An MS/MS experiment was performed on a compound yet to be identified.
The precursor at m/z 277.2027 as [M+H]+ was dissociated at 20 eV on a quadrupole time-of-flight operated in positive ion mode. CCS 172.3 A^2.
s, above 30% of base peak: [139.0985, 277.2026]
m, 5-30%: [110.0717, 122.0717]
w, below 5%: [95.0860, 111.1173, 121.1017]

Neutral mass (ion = [M+H]+): 277.2027 - 1.0073 = 276.1954 Da.
At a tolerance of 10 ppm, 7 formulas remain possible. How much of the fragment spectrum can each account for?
C15H24N4O +1.5 ppm, 100%
C12H25FN4O2 -2.6 ppm, 89%
C13H29N2O2P -4.5 ppm, 99%
C14H29ClN2O -5.1 ppm, 8%
C8H21FN10 +7.1 ppm, 95%
Fragment-based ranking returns C15H24N4O; error = +1.5 ppm, RDBE = 6.
Assign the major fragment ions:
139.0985 C6H11N4+, loss of C9H14O
122.0717 C6H8N3+, loss of C9H17NO
111.1173 C8H15+, loss of C7H10N4O
110.0717 C5H8N3+, loss of C10H17NO
Rough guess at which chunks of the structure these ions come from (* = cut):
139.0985 *N1CC(c2n[nH]c(C)n2)C1
122.0717 *CC(C*)c1n[nH]c(C)n1
111.1173 *CC1CCCCC1C
Candidate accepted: Cc1nc(C2CN(C(=O)CC3CCCCC3C)C2)n[nH]1, C15H24N4O.
Stereochemistry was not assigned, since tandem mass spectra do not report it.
